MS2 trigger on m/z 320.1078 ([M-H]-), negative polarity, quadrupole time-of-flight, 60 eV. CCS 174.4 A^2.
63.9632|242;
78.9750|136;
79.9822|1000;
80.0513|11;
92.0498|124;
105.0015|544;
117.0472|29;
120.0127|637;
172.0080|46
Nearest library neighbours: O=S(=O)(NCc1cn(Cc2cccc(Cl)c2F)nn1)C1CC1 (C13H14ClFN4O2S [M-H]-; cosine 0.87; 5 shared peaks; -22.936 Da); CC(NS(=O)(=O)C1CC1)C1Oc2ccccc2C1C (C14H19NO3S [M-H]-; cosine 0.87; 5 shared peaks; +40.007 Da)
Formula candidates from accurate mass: C15H19N3O3S (+1.1 ppm), C16H20NO4P (+6.5 ppm), C11H21ClN5O2P (+9.1 ppm), C12H23N3O3S2 (-9.4 ppm); 51 CHNOPSFCl formulas within 10 ppm
Which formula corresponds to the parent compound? C15H19N3O3S
What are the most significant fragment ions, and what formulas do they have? 120.0127 C3H6NO2S-; 105.0015 C3H5O2S-; 79.9822 H2NO2S-
What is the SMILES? O=C1CC(NS(=O)(=O)C2CC2)C(c2cccnc2)N1C1CC1
